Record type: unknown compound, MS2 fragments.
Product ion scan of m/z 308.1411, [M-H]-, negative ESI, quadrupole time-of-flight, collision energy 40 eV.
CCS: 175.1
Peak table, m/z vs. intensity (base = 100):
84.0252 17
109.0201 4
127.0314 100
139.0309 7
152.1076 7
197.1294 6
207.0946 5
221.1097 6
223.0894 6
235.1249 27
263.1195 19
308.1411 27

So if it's [M-H]-, the molecule itself is 308.1411 + 1.0073 = 309.1484 Da.
Of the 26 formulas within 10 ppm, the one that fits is C15H20FN3O3 (-1.6 ppm, RDBE 7).
Fragments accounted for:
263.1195 C14H16FN2O2-, loss of formamide (or NH3 + CO) (CH3NO)
235.1249 C13H16FN2O-, loss of C2H3NO2
223.0894 C11H12FN2O2-, loss of C4H7NO
152.1076 C9H14NO-, loss of C6H5FN2O2
139.0309 C6H4FN2O-, loss of C9H15NO2
127.0314 C5H4FN2O-, loss of C10H15NO2
84.0252 C4H3FN-, loss of C11H16N2O3
Suggested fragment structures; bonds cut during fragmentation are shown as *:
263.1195 *C1CCC(C2CCN(C(=O)c3cc(F)c[nH]3)CC2)O1
235.1249 *CCC(*)C1CCN(C(=O)c2cc(F)c[nH]2)CC1
223.0894 *OC(*)C1CCN(C(=O)c2cc(F)c[nH]2)CC1
152.1076 *C1CCC(C2CCN(*)CC2)O1
It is (2R,5S)-5-[1-(4-fluoro-1H-pyrrole-2-carbonyl)piperidin-4-yl]oxolane-2-carboxamide, C15H20FN3O3; SMILES string NC(=O)C1CCC(C2CCN(C(=O)c3cc(F)c[nH]3)CC2)O1.
